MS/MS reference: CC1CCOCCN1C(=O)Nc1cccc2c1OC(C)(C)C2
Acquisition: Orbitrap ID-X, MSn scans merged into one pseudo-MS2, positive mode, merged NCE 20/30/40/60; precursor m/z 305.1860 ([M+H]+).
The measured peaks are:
BIG PEAKS (above 30% of base peak)	44.049, 116.107
MID-SIZE PEAKS (5-30%)	55.054, 70.028, 74.060, 88.039, 148.039, 305.187
